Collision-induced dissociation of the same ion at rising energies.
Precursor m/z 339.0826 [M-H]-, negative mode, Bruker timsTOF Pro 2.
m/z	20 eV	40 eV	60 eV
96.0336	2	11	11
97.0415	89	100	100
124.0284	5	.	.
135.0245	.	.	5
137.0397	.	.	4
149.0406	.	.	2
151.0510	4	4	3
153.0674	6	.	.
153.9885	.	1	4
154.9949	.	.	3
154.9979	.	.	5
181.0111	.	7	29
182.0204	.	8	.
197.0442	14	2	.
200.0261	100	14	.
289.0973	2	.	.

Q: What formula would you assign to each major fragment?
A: 200.0261 C7H8N2O3S-; 197.0442 C10H10FOS-
Q: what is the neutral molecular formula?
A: C15H17FN2O4S
Q: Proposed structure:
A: COc1ccc(CS(=O)C(C)C(=O)Nc2cc(C)no2)cc1F
